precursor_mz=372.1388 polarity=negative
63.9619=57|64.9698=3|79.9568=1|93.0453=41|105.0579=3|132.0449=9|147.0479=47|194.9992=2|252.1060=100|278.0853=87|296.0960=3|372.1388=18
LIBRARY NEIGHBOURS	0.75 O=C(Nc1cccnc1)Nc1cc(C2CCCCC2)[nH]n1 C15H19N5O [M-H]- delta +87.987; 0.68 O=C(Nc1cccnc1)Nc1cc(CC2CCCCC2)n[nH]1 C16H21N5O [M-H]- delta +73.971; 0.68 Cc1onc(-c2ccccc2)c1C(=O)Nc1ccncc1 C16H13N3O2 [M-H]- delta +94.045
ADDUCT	[M-H]-
FORMULA	C19H23N3O3S
FRAGMENTS	278.0853 C14H16NO3S-, 252.1060 C13H18NO2S-, 147.0479 C6H11O2S-, 132.0449 C8H6NO-, 93.0453 C5H5N2-, 64.9698 HO2S-, 63.9619 O2S-
GROUPS	sulfone, urea, benzene ring, pyridine
SMILES	C(c1cccc(NC(=O)Nc2cccnc2)c1)S(=O)(=O)C1CCCCC1
INSTRUMENT	Orbitrap ID-X
COLLISION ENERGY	merged NCE 15/20/60
